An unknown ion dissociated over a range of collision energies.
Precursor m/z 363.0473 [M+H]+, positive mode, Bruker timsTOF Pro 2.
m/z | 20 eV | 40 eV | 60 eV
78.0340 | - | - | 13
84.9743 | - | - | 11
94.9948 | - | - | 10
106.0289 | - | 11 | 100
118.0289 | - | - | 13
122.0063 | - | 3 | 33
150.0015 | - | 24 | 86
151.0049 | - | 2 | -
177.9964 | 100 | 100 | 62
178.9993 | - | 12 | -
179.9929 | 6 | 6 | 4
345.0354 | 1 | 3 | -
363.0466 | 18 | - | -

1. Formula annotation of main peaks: 177.9964 C8H4NO2S+, 150.0015 C7H4NOS+, 122.0063 C6H4NS+
2. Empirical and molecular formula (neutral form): C16H14N2O4S2
3. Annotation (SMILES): c1(S(C)(=O)=O)ccc(NC(=O)c2csc(-c3ccoc3)n2)cc1C
